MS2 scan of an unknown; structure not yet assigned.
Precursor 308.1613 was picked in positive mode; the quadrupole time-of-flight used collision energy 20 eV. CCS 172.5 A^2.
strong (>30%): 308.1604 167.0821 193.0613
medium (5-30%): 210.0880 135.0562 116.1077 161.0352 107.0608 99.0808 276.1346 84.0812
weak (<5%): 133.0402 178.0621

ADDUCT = [M+H]+
NEUTRAL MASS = 307.1532
FORMULA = C15H21N3O4
RDBE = 7
SMILES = COCC1(NC(=O)Nc2cccc(CC(=O)OC)n2)CCC1
NAME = methyl 2-[6-({[1-(methoxymethyl)cyclobutyl]carbamoyl}amino)pyridin-2-yl]acetate
